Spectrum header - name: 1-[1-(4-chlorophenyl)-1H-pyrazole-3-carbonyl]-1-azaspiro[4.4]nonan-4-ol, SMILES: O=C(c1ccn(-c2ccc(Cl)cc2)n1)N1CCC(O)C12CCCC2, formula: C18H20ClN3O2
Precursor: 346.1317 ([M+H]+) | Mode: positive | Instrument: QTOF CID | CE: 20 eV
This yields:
* 79.0549 9 = C6H7+
* 107.0865 16 = C8H11+
* 125.0966 2 = C8H13O+
* 205.0174 95 = C10H6ClN2O+
* 222.0434 91 = C10H9ClN3O+
* 234.0435 100 = C11H9ClN3O+
* 328.1217 85 = C18H19ClN3O+
* 346.1323 31 = C18H21ClN3O2+
Ion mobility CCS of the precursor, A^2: 183.6
